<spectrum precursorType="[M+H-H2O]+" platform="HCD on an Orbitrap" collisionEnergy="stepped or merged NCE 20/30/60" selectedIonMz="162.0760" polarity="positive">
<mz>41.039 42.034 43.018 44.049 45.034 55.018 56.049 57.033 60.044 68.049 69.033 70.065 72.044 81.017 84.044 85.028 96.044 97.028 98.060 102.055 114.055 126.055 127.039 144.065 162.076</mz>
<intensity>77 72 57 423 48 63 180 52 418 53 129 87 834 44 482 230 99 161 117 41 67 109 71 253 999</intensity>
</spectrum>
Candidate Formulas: C6H13NO5 (-0.5 ppm)
Formula: C6H13NO5
Fragments: 144.065 C6H10NO3+, 97.028 C5H5O2+, 85.028 C4H5O2+, 84.044 C4H6NO+, 72.044 C3H6NO+, 60.044 C2H6NO+, 56.049 C3H6N+, 44.049 C2H6N+
Neutral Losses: H2O (water) to 144.065
Class: Carbohydrates and carbohydrate conjugates
Np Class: Carbohydrates; Aminosugars and aminoglycosides; Aminosugars
Smiles: NC(C=O)C(O)C(O)C(O)CO
Name: 2-Amino-2-deoxymannose
Reported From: Escherichia coli
